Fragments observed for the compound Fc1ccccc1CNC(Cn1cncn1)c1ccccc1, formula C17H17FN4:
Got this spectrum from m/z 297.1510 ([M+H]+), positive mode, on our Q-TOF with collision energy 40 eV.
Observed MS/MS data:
• 70.0401,23 C2H4N3+
• 77.0387,70 C6H5+
• 83.0294,33
• 91.0544,613 C7H7+
• 103.0544,726 C8H7+
• 109.0451,1000 C7H6F+
• 118.0654,271 C8H8N+
• 120.0808,31 C8H10N+
• 128.0500,71 C9H6N+
• 130.0650,51 C9H8N+
• 145.0768,126
• 157.0639,41
• 158.0610,51
• 172.0876,378 C10H10N3+
